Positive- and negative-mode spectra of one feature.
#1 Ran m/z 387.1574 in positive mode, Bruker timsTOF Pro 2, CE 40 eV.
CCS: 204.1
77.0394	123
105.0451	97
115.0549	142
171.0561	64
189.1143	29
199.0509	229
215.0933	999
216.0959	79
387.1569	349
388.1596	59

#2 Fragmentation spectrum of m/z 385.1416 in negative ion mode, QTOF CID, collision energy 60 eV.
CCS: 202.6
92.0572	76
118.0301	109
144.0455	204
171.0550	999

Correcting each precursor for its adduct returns 386.1501 from 387.1574 as [M+H]+; 386.1489 from 385.1416 as [M-H]-.
{"formula": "C21H18N6O2", "fragments": "from the [M-H]- precursor, 171.0550 C10H7N2O-, 118.0301 C7H4NO-", "smiles": "Cc1nnc(-c2cccc(NC(=O)c3ccc(=O)n(-c4ccccc4)n3)c2)n1C"}
